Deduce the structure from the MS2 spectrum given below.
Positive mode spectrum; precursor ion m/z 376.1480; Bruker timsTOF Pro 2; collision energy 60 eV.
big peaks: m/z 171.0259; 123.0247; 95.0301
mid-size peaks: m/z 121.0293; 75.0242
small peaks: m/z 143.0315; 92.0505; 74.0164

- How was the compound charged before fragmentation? [M+H]+
- Computed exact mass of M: 375.1394
- Give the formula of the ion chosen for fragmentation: C19H20F2N3O3+
- Exercise: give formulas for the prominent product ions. 171.0259 C8H5F2O2+, 143.0315 C7H5F2O+
- The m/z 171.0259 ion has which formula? C8H5F2O2+
- The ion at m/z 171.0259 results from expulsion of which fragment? C11H15N3O
- Proposed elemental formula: C19H19F2N3O3
- how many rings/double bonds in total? 11
- Please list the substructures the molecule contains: amide, benzene ring, pyridine, pyrrolidine
- Proposed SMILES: O=C(NCc1ccccn1)C1CCCN1C(=O)c1ccccc1OC(F)F
